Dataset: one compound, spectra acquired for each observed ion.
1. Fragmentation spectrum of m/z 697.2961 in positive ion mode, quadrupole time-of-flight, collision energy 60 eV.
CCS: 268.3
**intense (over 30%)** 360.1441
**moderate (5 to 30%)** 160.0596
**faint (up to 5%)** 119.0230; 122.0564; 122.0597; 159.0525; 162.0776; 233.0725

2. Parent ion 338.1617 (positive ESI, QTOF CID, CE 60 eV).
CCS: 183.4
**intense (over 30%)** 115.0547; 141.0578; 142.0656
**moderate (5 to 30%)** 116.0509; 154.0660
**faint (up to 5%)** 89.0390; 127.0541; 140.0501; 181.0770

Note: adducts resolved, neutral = 337.1534 from 697.2961 as [2M+Na]+, 337.1544 from 338.1617 as [M+H]+.
Top-ranked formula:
C18H19N5O2
Give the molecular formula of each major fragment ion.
from the [2M+Na]+ precursor, 360.1441 C18H19N5NaO2+
Assigned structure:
COC1CCN(C(=O)c2cn(Cc3ccc4ncccc4c3)nn2)C1
